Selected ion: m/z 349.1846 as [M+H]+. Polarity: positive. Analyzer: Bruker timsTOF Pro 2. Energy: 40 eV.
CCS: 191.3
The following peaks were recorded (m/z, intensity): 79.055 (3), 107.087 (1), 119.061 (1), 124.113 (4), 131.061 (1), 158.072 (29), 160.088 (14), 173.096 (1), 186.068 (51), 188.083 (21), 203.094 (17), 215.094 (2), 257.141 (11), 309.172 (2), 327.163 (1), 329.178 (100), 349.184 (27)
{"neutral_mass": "348.1762", "precursor_ion": "C18H23F2N4O+", "fragments": "329.178 C18H22FN4O+; 257.141 C14H17N4O+; 203.094 C10H11N4O+; 188.083 C10H10N3O+; 186.068 C10H8N3O+", "formula": "C18H22F2N4O", "rdbe": "9", "groups": "amide, pyridine, pyrazole", "smiles": "C1(F)(F)CCC(CCNC(=O)c2cncc(-c3cnn(C)c3)c2)CC1"}
